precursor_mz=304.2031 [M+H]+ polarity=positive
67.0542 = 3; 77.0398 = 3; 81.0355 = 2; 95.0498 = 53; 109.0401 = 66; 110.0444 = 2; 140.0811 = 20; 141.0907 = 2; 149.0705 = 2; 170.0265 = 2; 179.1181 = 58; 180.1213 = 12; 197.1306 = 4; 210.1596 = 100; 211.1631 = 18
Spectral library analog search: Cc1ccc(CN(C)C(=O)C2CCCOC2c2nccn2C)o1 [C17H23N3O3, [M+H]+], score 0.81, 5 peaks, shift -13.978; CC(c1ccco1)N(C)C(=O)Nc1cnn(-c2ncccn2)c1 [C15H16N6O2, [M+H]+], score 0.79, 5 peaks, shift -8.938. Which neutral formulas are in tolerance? C16H30ClNO2 (-2.3 ppm), C17H25N3O2 (+3.8 ppm), C12H26ClN7 (+6.6 ppm), C12H25F4N3O (+8.1 ppm); 12 CHNOPSFCl formulas within 10 ppm. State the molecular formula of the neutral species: C17H25N3O2. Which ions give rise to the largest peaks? 210.1596 C11H20N3O+; 179.1181 C10H15N2O+; 140.0811 C6H10N3O+; 109.0401 C5H5N2O+; 95.0498 C6H7O+; 77.0398 C6H5+. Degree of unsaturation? 7. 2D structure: CCC(CC)n1nc(C(=O)N(C)Cc2ccoc2C)cc1C. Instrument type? Bruker timsTOF Pro 2. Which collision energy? stepped 20/40/60 eV. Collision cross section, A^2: 256.2.
